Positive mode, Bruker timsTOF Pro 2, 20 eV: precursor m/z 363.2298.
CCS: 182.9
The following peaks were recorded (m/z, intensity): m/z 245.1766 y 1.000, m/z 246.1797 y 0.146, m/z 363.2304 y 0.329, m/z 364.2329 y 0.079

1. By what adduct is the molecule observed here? [M+H]+
2. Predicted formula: C21H26N6
3. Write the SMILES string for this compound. c1(N2CCCCC2)cc(N2CCCC2Cn2cnc3ccccc32)ncn1
